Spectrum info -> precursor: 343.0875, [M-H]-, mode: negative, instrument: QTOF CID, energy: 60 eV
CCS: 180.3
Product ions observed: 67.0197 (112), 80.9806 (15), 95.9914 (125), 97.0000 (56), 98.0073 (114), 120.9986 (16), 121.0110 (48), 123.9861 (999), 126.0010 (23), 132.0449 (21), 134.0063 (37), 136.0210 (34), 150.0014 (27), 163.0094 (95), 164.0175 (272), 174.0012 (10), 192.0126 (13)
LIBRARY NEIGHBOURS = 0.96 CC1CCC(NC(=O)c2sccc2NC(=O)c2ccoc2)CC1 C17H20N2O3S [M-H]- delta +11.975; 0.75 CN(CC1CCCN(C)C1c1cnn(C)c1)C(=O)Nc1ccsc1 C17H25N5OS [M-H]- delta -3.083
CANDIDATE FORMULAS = C11H19F3N4OS2 (-1.3 ppm), C16H16N4O3S (+1.4 ppm), C14H18F5O2P (-4.9 ppm), C13H12N8O4 (-9.8 ppm); 94 CHNOPSFCl formulas within 10 ppm
FORMULA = C16H16N4O3S
RDBE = 11
SMILES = O=C(Nc1ccsc1C(=O)NCCCn1ccnc1)c1ccoc1
